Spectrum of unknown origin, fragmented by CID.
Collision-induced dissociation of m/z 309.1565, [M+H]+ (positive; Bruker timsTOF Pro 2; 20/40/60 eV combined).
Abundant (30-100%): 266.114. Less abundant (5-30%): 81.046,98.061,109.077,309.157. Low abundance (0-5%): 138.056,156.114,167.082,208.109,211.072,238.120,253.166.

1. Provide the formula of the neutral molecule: C14H20N4O4
2. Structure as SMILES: O(Cc1nc(CC)no1)C1CN(C(=O)C2CC(=O)N(C)C2)C1
